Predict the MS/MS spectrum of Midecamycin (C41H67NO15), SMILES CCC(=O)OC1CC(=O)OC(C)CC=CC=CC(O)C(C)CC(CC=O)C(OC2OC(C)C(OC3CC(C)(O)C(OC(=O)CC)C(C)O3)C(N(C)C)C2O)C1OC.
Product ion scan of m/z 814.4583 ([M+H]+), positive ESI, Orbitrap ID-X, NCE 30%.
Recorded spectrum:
109.064 -> I=100 C7H9O+
174.112 -> I=71 C8H16NO3+
83.049 -> I=18 C5H7O+
201.112 -> I=9 C10H17O4+
156.102 -> I=6 C8H14NO2+
88.075 -> I=6 C4H10NO+
127.075 -> I=5 C7H11O2+
116.070 -> I=4 C5H10NO2+
